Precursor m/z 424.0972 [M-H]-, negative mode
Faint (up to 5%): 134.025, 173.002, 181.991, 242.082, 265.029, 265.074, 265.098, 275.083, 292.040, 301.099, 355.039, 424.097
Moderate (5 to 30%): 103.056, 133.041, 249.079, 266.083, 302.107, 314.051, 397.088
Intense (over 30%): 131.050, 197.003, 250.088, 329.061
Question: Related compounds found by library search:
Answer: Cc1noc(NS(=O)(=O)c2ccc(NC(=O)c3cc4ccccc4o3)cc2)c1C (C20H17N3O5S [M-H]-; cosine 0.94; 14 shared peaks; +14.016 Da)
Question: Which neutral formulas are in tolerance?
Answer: C21H19N3O5S (-0.2 ppm), C22H12FN7O2 (+1.9 ppm), C13H26ClF2N3O4S2 (+5.5 ppm), C13H21ClF5N5OS (-7.2 ppm); 225 CHNOPSFCl formulas within 10 ppm
Question: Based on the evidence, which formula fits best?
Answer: C21H19N3O5S
Question: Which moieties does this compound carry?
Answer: amide; sulfonamide; benzene ring; furan
Question: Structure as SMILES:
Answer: Cc1noc(NS(=O)(=O)c2ccc(NC(=O)c3oc4ccccc4c3C)cc2)c1C
Question: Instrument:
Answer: Bruker timsTOF Pro 2
Question: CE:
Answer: 40 eV
Question: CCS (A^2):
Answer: 212.9
